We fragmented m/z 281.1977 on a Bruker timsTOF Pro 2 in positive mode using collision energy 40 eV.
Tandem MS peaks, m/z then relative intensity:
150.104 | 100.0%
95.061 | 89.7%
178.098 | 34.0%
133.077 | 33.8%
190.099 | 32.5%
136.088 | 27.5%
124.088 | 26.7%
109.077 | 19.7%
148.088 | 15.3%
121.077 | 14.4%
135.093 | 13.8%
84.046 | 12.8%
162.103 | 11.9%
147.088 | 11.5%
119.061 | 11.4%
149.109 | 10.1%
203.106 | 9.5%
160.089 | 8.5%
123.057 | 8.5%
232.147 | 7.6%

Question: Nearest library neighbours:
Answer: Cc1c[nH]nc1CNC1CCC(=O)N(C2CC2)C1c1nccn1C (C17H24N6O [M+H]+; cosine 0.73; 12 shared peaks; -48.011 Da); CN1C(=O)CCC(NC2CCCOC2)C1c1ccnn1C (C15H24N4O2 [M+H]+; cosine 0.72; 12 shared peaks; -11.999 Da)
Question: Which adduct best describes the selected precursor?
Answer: [M+H]+
Question: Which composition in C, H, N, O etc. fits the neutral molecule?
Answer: C14H24N4O2
Question: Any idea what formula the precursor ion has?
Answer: C14H25N4O2+
Question: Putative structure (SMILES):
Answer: CCC(COC)NC1CCC(=O)NC1c1ccnn1C
